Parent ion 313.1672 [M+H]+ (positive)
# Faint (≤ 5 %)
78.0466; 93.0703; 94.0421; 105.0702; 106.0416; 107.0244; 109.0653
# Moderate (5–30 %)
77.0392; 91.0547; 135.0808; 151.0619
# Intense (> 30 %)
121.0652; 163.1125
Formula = C17H20N4O2
Fragments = 163.1125 C11H15O+; 151.0619 C6H7N4O+; 121.0652 C8H9O+; 91.0547 C7H7+; 77.0392 C6H5+
Groups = methoxy, benzene ring, pyrimidine
Smiles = COc1ccc(C(Nc2ncnc3onc(C)c23)C(C)C)cc1
Instrument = Bruker timsTOF Pro 2
Collision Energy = stepped 20/40/60 eV
Ccs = 180.1
